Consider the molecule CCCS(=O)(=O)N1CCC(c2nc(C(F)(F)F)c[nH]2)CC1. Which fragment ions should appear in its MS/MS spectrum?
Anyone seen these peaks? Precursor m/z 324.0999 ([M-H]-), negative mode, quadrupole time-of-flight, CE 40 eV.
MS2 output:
{(218.092, 100) <C9H11F3N3->,(161.034, 6) <C6H4F3N2->,(189.064, 6) <C8H8F3N2->,(216.075, 6) <C9H9F3N3->,(198.085, 4) <C9H10F2N3->,(122.028, 3) <C3H8NO2S->,(178.078, 3) <C9H9FN3->}
Ion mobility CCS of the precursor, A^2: 167.1
